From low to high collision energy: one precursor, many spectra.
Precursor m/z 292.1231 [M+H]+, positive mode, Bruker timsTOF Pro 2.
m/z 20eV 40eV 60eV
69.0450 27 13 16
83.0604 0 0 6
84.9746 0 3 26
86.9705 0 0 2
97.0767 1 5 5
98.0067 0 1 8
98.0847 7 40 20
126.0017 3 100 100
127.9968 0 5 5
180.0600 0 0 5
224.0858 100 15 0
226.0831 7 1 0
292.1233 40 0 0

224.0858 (C10H14N3OS+) rules the low-energy spectrum, and 126.0017 (C5H4NOS+) rules the high-energy one.
Major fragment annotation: 224.0858 C10H14N3OS+; 126.0017 C5H4NOS+; 98.0847 C5H10N2+; 69.0450 C3H5N2+. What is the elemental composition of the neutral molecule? C13H17N5OS. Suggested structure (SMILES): c1cnc(C2CN(C(=O)c3csnc3C)CCN2C)[nH]1. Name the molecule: 2-(1H-imidazol-2-yl)-1-methyl-4-(3-methyl-1,2-thiazole-4-carbonyl)piperazine.
